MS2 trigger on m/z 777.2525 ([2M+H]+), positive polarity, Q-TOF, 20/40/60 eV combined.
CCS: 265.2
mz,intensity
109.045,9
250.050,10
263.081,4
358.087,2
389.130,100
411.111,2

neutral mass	388.1223
formula	C23H17FN2O3
fragments	389.130 C23H18FN2O3+; 263.081 C16H11N2O2+; 250.050 C15H8NO3+; 109.045 C7H6F+
groups	amide, imide, benzene ring, aryl fluoride
smiles	Fc1cccc(CN(C)C(=O)c2cccc(N3C(=O)c4ccccc4C3=O)c2)c1
name	3-(1,3-dioxo-2,3-dihydro-1H-isoindol-2-yl)-N-[(3-fluorophenyl)methyl]-N-methylbenzamide
